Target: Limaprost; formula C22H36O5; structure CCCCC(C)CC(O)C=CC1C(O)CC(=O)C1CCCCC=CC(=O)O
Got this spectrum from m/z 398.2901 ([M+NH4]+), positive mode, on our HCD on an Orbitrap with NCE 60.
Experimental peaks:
```
147.1162:12 C11H15+,
145.1008:17 C11H13+,
133.1009:19 C10H13+,
131.0851:28 C10H11+,
129.0694:17 C10H9+,
119.0851:23 C9H11+,
117.0695:25 C9H9+,
109.1008:11 C8H13+,
107.0851:22 C8H11+,
105.0694:42 C8H9+,
95.0851:46 C7H11+,
95.0485:14 C6H7O+,
93.0695:38 C7H9+,
91.0538:50 C7H7+,
81.0695:100 C6H9+,
79.0538:41 C6H7+,
69.0695:30 C5H9+,
67.0539:61 C5H7+,
57.0695:13 C4H9+,
55.0539:35 C4H7+
```
